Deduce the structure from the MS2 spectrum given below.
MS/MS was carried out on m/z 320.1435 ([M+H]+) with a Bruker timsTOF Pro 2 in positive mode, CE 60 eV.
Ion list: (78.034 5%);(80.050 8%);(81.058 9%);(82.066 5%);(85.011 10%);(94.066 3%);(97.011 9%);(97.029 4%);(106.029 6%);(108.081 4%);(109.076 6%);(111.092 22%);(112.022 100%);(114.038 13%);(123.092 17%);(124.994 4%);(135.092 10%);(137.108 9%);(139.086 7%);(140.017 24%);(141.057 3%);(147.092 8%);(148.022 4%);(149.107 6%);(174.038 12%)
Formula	C16H21N3O2S
Smiles	Cc1cscc1NC(=O)C1CCOC1c1c(C)nn(C)c1C
Name	(2S,3S)-N-(4-methylthiophen-3-yl)-2-(1,3,5-trimethyl-1H-pyrazol-4-yl)oxolane-3-carboxamide
